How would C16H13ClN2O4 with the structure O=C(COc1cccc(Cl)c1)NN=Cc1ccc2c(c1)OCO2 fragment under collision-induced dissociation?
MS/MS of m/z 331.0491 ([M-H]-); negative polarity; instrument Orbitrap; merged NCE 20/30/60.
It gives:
118.029 3 C7H4NO-
126.011 26
126.995 100 C6H4ClO-
146.024 3 C8H4NO2-
184.016 88 C8H7ClNO2-
243.032 2
244.040 4
273.043 31 C14H10ClN2O2-
331.048 7 C16H12ClN2O4-
